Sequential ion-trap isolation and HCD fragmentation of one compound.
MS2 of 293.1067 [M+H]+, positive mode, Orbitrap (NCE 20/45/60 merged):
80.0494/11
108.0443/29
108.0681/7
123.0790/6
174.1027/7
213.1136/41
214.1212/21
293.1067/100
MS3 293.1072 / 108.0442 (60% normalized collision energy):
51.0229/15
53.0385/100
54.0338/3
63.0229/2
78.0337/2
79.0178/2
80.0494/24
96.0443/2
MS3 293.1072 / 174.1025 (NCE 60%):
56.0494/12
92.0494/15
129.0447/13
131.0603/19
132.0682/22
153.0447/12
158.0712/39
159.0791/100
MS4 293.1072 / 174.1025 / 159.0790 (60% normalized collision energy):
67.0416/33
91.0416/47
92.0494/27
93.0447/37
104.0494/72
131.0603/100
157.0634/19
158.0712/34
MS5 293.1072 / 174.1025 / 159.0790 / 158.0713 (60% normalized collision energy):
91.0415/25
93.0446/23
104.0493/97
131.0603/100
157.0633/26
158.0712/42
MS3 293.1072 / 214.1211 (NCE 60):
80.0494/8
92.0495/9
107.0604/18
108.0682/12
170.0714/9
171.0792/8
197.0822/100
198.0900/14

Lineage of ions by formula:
C13H17N4O2S+, minus CH3O2S gives C12H14N4+
Question: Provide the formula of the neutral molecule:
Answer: C13H16N4O2S
Question: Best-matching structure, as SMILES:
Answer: CCc1cc(NCc2ccc(S(C)(=O)=O)nc2)ncn1
